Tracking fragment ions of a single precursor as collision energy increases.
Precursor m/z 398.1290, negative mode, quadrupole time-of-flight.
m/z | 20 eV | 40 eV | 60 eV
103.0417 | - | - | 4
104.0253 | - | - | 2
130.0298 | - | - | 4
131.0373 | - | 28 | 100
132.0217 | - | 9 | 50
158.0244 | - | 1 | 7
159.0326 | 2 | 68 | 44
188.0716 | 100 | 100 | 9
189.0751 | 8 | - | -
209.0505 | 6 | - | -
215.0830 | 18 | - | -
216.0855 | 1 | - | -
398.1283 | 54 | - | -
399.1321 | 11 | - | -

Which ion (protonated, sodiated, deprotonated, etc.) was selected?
[M-H]-
Dominant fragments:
215.0830 C12H11N2O2-
Which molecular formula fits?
C19H21N5O3S
SMILES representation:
CCOc1ccc(-n2ccc(=O)c(C(=O)Nc3nnc(CC(C)C)s3)n2)cc1
